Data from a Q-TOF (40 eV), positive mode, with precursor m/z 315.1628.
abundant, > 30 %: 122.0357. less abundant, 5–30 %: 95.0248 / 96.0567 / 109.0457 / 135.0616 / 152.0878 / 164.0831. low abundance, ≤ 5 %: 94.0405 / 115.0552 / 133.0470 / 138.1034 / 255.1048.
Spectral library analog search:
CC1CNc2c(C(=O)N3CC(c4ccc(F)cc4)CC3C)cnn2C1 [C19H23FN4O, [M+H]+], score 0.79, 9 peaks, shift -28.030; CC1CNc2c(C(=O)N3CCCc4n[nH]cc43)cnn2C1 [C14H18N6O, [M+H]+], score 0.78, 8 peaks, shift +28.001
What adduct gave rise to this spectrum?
[M+H]+
Neutral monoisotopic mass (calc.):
314.1543
Which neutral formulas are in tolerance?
C15H24FN2O2P (-1.3 ppm), C17H19FN4O (+3.9 ppm), C12H25F2N2O3P (-5.0 ppm), C17H27FS2 (+5.4 ppm), C12H26O9 (-6.9 ppm); 34 CHNOPSFCl formulas within 10 ppm
Formula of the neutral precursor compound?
C17H19FN4O
What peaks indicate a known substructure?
109.0457 = fluorobenzyl
RDBE:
10
SMILES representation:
CC1CNc2c(C(=O)NC3CC3c3ccc(F)cc3)cnn2C1
